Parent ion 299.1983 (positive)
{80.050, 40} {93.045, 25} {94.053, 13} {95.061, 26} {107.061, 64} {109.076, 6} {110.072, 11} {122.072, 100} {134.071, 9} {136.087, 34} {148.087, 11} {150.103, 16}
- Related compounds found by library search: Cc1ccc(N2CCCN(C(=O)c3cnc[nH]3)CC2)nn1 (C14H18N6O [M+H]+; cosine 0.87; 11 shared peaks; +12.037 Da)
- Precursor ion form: [M+H]+
- Formulas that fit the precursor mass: C16H22N6 (+1.4 ppm), C10H24F2N6O2 (-6.2 ppm), C12H28ClFN4O (-8.5 ppm); 16 CHNOPSFCl formulas within 10 ppm
- What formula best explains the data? C16H22N6
- Inferred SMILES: Cc1ccc(N2CCCN(c3nc(C)cnc3C)CC2)nn1
- Putative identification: 1-(3,6-dimethylpyrazin-2-yl)-4-(6-methylpyridazin-3-yl)-1,4-diazepane
- MS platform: Bruker timsTOF Pro 2
- Energy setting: 60 eV
- Collision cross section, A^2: 167.6
